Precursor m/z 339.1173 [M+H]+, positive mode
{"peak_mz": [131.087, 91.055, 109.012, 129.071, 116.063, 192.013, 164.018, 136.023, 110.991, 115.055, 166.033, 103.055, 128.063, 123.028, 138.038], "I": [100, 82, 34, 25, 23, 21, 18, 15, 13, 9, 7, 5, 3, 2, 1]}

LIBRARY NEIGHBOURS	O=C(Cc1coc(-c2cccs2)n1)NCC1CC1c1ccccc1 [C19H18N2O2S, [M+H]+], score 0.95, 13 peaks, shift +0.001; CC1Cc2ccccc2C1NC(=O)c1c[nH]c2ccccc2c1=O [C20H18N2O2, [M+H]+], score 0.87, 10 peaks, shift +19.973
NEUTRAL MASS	338.1089
FORMULA	C19H18N2O2S
FRAGMENTS	192.013 C9H6NO2S+, 164.018 C8H6NOS+, 136.023 C7H6NS+, 131.087 C10H11+, 129.071 C10H9+, 116.063 C9H8+, 115.055 C9H7+, 91.055 C7H7+
DIAGNOSTIC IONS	91.055 = benzyl/tropylium
SMILES	O=C(Cc1coc(-c2cccs2)n1)NC1CC(c2ccccc2)C1
INSTRUMENT	Bruker timsTOF Pro 2
COLLISION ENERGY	40 eV
CCS	189.3
